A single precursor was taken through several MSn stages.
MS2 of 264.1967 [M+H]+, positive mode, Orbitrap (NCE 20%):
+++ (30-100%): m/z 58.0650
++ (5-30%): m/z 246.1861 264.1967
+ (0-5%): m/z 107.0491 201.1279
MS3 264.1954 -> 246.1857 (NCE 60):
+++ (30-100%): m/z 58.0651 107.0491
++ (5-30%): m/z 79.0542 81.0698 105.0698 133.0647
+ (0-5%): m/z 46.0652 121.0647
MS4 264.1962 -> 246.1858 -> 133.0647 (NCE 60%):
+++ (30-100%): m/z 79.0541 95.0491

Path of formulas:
C16H26NO2+ -(H2O)-> C16H24NO+ -(C7H15N)-> C9H9O+
{"formula": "C16H25NO2", "smiles": "N(C)(C)CC(c1ccc(O)cc1)C1(O)CCCCC1", "name": "Desvenlafaxine"}
